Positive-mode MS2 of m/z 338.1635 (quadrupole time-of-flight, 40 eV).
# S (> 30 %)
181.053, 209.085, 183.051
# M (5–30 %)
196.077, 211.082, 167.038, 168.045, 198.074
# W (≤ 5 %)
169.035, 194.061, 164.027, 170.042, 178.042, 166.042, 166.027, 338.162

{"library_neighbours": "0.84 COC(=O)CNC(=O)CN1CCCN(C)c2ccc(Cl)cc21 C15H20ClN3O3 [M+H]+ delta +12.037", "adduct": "[M+H]+", "candidate_formulas": "C14H27NO6S (+0.9 ppm), C17H24ClN3O2 (+1.5 ppm), C9H22F3N5O5 (-3.2 ppm), C15H29ClNO3P (-3.4 ppm), C14H28ClN3O2S (-8.5 ppm); 38 CHNOPSFCl formulas within 10 ppm", "formula": "C17H24ClN3O2", "fragments": "209.085 C11H14ClN2+; 181.053 C9H10ClN2+; 167.038 C8H8ClN2+", "rdbe": "7", "smiles": "CN1CCCN(CC(=O)NC2CCOCC2)c2cc(Cl)ccc21"}
